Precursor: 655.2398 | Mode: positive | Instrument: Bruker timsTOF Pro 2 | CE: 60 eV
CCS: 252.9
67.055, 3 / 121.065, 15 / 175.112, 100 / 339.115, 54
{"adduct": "[2M+Na]+", "neutral_mass": "316.1245", "formula": "C17H20N2O2S", "groups": "amide; methoxy; benzene ring; thiazole", "smiles": "COc1cccc(C2(C(=O)NCc3nccs3)CCCC2)c1"}
